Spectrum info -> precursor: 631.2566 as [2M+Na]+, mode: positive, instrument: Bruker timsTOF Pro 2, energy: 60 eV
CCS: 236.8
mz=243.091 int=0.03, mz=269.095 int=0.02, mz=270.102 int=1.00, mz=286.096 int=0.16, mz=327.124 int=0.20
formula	C15H17FN4O2
groups	urea; benzene ring; pyrrolidine; aryl fluoride
smiles	Cc1nonc1CNC(=O)N1CCCC1c1cccc(F)c1
name	2-(3-fluorophenyl)-N-[(4-methyl-1,2,5-oxadiazol-3-yl)methyl]pyrrolidine-1-carboxamide
